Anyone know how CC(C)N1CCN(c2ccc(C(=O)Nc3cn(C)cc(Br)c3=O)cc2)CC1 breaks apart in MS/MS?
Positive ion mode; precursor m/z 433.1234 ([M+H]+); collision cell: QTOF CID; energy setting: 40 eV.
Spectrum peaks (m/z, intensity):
**major** 189.1031 [C11H13N2O+]	231.1498 [C14H19N2O+]
**moderate** 146.0603 [C9H8NO+]	228.9610 [C7H6BrN2O2+]
**minor** 86.0962 [C5H12N+]	105.0336 [C7H5O+]	187.0868 [C11H11N2O+]
Ion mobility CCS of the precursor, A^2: 214.5
